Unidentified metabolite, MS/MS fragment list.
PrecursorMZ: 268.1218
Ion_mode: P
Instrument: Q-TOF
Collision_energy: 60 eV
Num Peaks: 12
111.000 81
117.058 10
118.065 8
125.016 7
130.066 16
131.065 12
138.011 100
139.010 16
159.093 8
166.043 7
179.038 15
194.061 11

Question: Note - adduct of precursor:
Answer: [M+H]+
Question: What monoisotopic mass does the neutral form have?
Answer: 267.1138
Question: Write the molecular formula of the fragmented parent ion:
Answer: C13H19ClN3O+
Question: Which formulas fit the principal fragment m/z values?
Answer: 179.038 C9H8ClN2+, 159.093 C10H11N2+, 138.011 C7H5ClN+, 130.066 C9H8N+, 125.016 C7H6Cl+, 118.065 C8H8N+, 117.058 C8H7N+, 111.000 C6H4Cl+
Question: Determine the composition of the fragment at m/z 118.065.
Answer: C8H8N+
Question: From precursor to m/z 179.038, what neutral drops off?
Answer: C4H11NO
Question: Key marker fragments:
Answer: 125.016 = chlorobenzyl
Question: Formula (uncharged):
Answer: C13H18ClN3O
Question: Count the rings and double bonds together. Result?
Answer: 6
Question: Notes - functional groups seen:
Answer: amide; tertiary amine; aniline nitrogen; benzene ring; piperazine; aryl chloride
Question: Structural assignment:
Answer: NC(=O)CCN1CCN(c2ccccc2Cl)CC1
